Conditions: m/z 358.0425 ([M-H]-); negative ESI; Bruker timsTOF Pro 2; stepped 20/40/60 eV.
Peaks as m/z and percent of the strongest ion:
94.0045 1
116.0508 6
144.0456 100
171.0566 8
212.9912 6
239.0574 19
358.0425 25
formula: C15H13N5O2S2
smiles: CCSc1nnc(NC(=O)c2nn(-c3ccccc3)ccc2=O)s1
